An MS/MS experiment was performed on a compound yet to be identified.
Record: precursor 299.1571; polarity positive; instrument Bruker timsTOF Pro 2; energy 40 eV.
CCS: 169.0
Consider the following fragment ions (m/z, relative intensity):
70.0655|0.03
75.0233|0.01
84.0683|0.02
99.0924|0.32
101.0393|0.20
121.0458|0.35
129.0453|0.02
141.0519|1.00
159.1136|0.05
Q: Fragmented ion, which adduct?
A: [M+H]+
Q: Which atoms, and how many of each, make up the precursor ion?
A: C15H21F2N2O2+
Q: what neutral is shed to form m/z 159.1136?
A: C8H6F2
Q: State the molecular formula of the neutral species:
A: C15H20F2N2O2
Q: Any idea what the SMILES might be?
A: CC(c1ccc(F)cc1F)N1CCN(CCC(=O)O)CC1
